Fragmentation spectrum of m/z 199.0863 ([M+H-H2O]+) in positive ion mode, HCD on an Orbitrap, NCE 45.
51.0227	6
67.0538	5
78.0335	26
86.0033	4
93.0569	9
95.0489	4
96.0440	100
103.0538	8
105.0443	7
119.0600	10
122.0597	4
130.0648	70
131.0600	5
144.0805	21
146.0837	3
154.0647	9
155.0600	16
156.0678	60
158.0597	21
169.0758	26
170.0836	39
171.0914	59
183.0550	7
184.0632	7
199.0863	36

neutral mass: 216.0899
candidate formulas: C12H12N2O2 (-1.3 ppm), C9H16ClF3 (+1.5 ppm), C7H13ClN6 (+2.6 ppm), C7H12F4N2O (+4.7 ppm)
formula: C12H12N2O2
fragments: 171.0914 C11H11N2+; 170.0836 C11H10N2+; 156.0678 C10H8N2+; 96.0440 C5H6NO+; 78.0335 C5H4N+
smiles: Cc1cc(C(=O)O)c(C)n1-c1ccccn1
